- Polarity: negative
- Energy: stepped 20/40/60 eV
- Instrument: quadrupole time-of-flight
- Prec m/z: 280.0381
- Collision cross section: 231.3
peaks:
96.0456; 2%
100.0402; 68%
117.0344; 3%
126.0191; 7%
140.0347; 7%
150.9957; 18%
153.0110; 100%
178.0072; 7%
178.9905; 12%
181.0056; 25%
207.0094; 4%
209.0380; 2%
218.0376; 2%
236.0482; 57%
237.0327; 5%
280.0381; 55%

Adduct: [M-H]-
Formula: C13H12ClNO4
Smiles: O=C(NC1(C(=O)O)CC1)C1Cc2cc(Cl)ccc2O1
